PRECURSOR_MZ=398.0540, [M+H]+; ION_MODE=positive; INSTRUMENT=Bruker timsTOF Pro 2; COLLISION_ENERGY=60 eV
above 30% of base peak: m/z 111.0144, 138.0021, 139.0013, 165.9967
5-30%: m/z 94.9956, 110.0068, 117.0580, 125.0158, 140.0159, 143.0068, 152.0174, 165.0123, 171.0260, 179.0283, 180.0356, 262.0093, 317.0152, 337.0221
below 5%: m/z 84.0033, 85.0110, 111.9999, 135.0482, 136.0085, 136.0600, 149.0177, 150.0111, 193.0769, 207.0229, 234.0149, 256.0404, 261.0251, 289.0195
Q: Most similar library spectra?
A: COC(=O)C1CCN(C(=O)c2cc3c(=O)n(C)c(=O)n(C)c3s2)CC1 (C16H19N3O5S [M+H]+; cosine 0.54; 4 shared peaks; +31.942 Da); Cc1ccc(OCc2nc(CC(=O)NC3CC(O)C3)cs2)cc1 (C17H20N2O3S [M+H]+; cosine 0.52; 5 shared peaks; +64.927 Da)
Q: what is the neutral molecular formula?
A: C17H14ClF2N3O2S
Q: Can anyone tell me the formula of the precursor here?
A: C17H15ClF2N3O2S+
Q: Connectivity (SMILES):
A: c1(C(=O)NCC(F)(F)c2ccc(Cl)cc2)sc2ncn(C)c(=O)c2c1C
Q: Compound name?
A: N-[2-(4-chlorophenyl)-2,2-difluoroethyl]-3,5-dimethyl-4-oxo-3H,4H-thieno[2,3-d]pyrimidine-6-carboxamide
